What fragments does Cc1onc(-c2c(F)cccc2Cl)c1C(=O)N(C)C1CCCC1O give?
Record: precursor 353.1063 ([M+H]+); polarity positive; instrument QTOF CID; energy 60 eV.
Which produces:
168.0015 100 C8H4ClFN+
195.9964 47 C9H4ClFNO+
140.9907 40
133.0326 7
98.0968 7 C6H12N+
132.0249 6
108.0246 2
141.9863 2
Ion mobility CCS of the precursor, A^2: 172.8
